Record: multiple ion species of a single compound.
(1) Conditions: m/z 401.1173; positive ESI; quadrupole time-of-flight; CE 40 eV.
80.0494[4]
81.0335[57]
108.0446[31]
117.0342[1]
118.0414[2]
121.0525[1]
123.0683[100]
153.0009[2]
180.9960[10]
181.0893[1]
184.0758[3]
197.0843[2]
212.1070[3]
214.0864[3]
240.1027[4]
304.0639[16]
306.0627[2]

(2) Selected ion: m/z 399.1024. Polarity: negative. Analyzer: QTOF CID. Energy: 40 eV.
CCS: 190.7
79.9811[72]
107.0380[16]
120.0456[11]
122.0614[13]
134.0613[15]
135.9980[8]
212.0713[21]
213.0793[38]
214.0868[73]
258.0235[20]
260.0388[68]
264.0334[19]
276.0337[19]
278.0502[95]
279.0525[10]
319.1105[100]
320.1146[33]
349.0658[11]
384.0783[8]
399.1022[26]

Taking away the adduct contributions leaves 400.1100 from 401.1173 as [M+H]+; 400.1097 from 399.1024 as [M-H]-.
1. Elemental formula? C20H20N2O5S
2. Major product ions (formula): from the [M-H]- precursor, 278.0502 C13H12NO4S-; 260.0388 C13H10NO3S-; 214.0868 C13H12NO2-; 212.0713 C13H10NO2-; 79.9811 H2NO2S-
3. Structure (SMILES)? Cc1ccc(C(=O)NCc2ccco2)cc1S(=O)(=O)Nc1ccccc1OC
4. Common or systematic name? N-[(furan-2-yl)methyl]-3-[(2-methoxyphenyl)sulfamoyl]-4-methylbenzamide
